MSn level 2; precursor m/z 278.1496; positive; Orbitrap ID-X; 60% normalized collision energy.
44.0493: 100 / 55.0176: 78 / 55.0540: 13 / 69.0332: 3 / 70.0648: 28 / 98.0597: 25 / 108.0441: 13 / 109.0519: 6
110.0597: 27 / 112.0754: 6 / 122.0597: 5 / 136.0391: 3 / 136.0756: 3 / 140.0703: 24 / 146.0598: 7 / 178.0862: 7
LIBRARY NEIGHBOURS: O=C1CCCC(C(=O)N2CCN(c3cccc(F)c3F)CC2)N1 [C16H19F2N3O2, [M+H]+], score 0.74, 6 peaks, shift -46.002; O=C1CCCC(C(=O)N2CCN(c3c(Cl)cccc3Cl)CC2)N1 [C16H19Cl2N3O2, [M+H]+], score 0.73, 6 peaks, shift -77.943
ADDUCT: [M+H]+
NEUTRAL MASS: 277.1426
CANDIDATE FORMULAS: C12H21F2N3S (-0.4 ppm), C14H19N3O3 (-1.1 ppm), C9H20ClN7O (+1.9 ppm), C8H20N7O2P (+2.6 ppm), C9H19F4N3O2 (+3.5 ppm)
FORMULA: C14H19N3O3
SMILES: NCCOc1ccc(NC(=O)C2CCC(=O)NC2)cc1
